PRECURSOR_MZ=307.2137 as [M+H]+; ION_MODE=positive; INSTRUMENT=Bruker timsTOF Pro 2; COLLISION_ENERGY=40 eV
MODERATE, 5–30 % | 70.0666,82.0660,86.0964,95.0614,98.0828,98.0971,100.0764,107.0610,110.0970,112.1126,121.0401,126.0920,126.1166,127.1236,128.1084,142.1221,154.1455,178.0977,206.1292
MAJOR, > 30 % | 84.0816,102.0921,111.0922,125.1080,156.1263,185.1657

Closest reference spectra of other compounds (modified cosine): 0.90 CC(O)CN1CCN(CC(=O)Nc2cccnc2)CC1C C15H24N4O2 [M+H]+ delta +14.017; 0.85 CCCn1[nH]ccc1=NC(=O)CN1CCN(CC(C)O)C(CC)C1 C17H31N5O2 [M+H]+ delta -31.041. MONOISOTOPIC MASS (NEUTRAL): 306.2056. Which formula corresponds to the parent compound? C16H26N4O2. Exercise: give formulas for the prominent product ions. 185.1657 C10H21N2O+; 156.1263 C8H16N2O+; 125.1080 C7H13N2+; 102.0921 C5H12NO+; 84.0816 C5H10N+. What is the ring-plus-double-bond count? 6. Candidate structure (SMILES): CCC1CN(CC(=O)Nc2cccnc2)CCN1CC(C)O.
